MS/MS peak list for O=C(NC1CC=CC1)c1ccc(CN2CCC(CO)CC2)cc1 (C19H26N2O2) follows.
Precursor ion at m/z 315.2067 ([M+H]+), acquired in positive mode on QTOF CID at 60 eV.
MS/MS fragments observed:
m/z, abundance (%)
77.039, 8
79.054, 6
90.046, 3
91.054, 5
106.065, 100
107.049, 3
134.060, 6
142.078, 2
